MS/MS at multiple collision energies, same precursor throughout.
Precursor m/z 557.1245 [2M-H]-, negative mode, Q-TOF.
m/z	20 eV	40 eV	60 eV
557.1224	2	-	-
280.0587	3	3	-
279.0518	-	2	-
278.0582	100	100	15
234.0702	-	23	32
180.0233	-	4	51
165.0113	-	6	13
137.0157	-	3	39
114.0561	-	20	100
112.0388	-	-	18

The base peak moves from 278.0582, C14H13ClNO3-, at the lowest energy to 114.0561, C5H8NO2-, at the highest.
Interpreted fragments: 278.0582 C14H13ClNO3-, 234.0702 C13H13ClNO-, 180.0233 C9H7ClNO-, 165.0113 C9H6ClO-, 137.0157 C8H6Cl-, 114.0561 C5H8NO2-, 112.0388 C5H6NO2-
Formula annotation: C14H14ClNO3
Report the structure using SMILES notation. O=C(O)C1CCN(C(=O)C2Cc3ccc(Cl)cc32)C1
